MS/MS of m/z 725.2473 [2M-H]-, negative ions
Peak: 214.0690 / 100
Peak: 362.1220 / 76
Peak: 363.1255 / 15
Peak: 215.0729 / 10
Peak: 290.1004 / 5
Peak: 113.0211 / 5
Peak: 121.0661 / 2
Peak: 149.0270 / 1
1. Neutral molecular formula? C19H19F2NO4
2. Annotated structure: COc1ccccc1CC(=O)N(CCC(=O)O)Cc1cccc(F)c1F
3. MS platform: Bruker timsTOF Pro 2
4. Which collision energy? stepped 20/40/60 eV
5. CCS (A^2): 255.8
